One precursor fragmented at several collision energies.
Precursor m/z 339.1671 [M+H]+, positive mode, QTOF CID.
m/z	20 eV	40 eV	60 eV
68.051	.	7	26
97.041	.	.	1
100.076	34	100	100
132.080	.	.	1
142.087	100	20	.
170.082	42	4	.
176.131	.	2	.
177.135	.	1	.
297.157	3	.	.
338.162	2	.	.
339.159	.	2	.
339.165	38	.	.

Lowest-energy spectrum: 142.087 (C7H12NO2+) on top. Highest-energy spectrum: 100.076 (C5H10NO+) on top.
- Fragment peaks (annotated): 170.082 C8H12NO3+, 142.087 C7H12NO2+, 100.076 C5H10NO+, 68.051 C4H6N+
- Which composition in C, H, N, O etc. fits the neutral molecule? C15H22N4O5
- Elucidated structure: COC1CC(C(=O)N2CC(OCc3nc(C)no3)C2)N(C(C)=O)C1
